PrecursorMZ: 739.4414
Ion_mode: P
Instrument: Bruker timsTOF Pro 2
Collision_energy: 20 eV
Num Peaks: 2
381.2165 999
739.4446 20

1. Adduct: [2M+Na]+
2. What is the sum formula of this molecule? C21H30N2O3
